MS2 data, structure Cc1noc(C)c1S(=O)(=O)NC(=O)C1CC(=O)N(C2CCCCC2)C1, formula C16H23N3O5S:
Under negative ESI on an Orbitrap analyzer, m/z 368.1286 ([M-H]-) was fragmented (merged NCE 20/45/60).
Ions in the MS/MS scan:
368.129 100 [C16H22N3O5S-], 41.998 30 [CNO-], 98.024 28 [C4H4NO2-], 138.043 27 [C6H6N2O2-], 139.051 13 [C6H7N2O2-], 209.129 12 [C11H17N2O2-], 123.020 8 [C5H3N2O2-], 70.029 3 [C3H4NO-], 97.017 3 [C4H3NO2-], 275.140 2, 175.018 2 [C5H7N2O3S-], 96.032 2 [C4H4N2O-], 192.103 2 [C11H14NO2-]
